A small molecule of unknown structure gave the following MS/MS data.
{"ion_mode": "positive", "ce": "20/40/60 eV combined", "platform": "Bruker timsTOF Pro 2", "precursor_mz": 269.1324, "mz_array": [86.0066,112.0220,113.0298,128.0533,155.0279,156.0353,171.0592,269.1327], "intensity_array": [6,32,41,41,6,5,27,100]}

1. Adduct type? [M+H]+
2. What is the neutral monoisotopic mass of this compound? 268.1245
3. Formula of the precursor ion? C13H21N2O2S+
4. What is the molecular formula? C13H20N2O2S
5. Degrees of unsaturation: 5
6. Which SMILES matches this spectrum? CC(C)c1ncc(C(=O)NC2(C)CCCOC2)s1
